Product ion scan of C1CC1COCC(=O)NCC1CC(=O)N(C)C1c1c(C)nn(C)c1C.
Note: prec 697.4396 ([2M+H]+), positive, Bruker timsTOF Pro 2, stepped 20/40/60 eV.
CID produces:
- over 30%: 110.060	239.140	349.222
- 5 to 30%: 220.145	208.143
CCS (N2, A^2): 281.1
